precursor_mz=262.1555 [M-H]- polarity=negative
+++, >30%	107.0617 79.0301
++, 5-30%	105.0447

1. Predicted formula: C14H21N3O2
2. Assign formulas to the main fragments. 107.0617 C6H7N2-; 105.0447 C6H5N2-; 79.0301 C4H3N2-
3. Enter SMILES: CCc1ncncc1C(=O)NC1CCC(CO)CC1
4. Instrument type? Bruker timsTOF Pro 2
5. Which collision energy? 40 eV
6. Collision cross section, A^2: 166.0
